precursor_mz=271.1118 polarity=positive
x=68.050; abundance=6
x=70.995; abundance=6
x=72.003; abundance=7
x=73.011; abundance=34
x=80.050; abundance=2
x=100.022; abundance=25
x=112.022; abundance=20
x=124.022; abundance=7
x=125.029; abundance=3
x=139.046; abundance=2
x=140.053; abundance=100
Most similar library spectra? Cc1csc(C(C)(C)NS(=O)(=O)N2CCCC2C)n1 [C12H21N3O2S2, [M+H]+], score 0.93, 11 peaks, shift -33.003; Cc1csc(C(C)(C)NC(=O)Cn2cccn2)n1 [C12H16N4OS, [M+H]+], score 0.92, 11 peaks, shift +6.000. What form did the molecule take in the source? [M+H]+. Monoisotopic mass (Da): 270.1038. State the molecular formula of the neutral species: C12H18N2O3S. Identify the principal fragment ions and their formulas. 140.053 C7H10NS+, 125.029 C6H7NS+, 124.022 C6H6NS+, 100.022 C4H6NS+, 68.050 C4H6N+. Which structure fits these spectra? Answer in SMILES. Cc1csc(C(C)(C)NC(=O)C2COCCO2)n1. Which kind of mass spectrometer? Bruker timsTOF Pro 2. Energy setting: 60 eV. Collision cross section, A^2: 162.1.
